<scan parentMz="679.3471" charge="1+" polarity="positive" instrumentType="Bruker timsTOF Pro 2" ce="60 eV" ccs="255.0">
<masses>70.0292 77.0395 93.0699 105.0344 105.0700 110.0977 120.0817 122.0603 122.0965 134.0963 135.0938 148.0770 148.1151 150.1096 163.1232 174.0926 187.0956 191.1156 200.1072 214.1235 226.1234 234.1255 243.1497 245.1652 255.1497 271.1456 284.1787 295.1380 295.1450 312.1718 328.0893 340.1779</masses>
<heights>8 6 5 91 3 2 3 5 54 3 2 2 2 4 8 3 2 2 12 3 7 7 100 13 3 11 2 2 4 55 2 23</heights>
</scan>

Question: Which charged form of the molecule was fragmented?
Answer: [2M+H]+
Question: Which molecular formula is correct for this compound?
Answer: C18H21N5O2
Question: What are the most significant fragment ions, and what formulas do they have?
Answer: 340.1779 C18H22N5O2+, 245.1652 C15H21N2O+, 243.1497 C15H19N2O+, 122.0965 C8H12N+, 105.0344 C7H5O+
Question: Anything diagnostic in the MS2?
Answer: 105.0344 = benzoyl; 77.0395 = phenyl
Question: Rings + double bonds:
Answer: 11
Question: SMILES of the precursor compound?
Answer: O=C(c1ccccc1)N1CCC2(CCN(C(=O)c3c[nH]nn3)CC2)C1
